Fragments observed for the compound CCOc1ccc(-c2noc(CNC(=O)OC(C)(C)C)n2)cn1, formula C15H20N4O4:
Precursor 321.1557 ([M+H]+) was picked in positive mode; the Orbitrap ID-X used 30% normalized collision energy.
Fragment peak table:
{"mass": [121.0401,193.0720,221.1034,237.0619,265.0932,321.1551],
 "I": [0.02,0.21,0.06,1.00,0.97,0.03]}
